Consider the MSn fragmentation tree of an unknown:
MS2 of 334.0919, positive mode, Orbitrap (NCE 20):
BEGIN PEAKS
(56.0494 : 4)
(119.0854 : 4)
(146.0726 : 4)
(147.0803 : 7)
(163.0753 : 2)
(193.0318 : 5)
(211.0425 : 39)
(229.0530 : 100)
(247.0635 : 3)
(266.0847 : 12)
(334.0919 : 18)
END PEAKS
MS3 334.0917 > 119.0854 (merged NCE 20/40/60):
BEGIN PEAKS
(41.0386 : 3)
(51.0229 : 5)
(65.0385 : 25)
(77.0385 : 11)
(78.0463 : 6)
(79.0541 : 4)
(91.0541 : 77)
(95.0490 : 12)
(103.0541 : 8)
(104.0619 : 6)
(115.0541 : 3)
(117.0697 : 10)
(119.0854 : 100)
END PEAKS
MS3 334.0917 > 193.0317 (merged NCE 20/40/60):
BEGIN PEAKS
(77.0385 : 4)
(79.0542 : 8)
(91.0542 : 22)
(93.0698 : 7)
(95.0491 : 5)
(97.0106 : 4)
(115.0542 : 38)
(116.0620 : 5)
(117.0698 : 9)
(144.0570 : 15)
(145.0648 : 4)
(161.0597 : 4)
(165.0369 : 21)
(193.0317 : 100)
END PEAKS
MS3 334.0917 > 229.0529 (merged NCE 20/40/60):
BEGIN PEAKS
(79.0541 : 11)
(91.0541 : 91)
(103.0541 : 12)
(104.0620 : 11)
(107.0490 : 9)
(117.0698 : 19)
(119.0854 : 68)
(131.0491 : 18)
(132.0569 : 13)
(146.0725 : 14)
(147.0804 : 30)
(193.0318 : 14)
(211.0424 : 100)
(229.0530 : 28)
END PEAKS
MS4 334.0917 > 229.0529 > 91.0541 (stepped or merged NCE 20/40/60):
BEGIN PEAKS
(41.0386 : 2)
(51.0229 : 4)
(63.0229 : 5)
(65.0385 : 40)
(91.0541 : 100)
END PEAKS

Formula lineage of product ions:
C14H18F2NO4S+ -(C5H7F2NO4S)-> C9H11+
C14H18F2NO4S+ -(C4H9F2NO2)-> C10H9O2S+
Adduct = [M+H]+
Formula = C14H17F2NO4S
Smiles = C1(OC(F)F)CN(S(=O)(=O)c2cccc3c2OC(C)(C)C3)C1
